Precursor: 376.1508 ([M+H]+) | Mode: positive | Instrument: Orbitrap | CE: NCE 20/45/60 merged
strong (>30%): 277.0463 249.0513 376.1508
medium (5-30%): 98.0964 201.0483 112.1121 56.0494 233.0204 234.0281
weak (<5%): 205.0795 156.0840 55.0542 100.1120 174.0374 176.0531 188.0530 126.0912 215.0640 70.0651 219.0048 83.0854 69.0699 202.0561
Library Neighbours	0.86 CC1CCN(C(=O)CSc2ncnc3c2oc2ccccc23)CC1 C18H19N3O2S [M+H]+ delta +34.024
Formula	C19H25N3OS2
Smiles	CC1CCN(C(=O)CSc2ncnc3sc4c(c23)CCC(C)C4)CC1
